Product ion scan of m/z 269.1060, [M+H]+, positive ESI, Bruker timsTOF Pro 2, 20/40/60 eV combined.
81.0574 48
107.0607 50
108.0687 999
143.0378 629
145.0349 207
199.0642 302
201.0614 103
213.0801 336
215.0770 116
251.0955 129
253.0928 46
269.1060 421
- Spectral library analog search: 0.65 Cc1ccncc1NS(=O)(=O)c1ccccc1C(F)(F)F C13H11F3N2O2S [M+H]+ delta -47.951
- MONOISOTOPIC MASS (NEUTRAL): 268.0979
- Formula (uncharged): C13H17ClN2O2
- Composition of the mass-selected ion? C13H18ClN2O2+
- Identify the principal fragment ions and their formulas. 213.0801 C10H14ClN2O+, 199.0642 C9H12ClN2O+, 143.0378 C6H8ClN2+
- What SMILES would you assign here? CCCC(=O)Nc1ccc(Cl)c(NC(=O)CC)c1
